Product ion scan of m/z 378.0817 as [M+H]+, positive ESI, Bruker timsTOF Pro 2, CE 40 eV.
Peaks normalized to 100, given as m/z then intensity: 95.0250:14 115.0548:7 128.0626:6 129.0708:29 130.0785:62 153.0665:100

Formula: C17H20BrN3O2
Smiles: COCCn1ccc(C(=O)NC2CC(c3ccc(Br)cc3)C2)n1
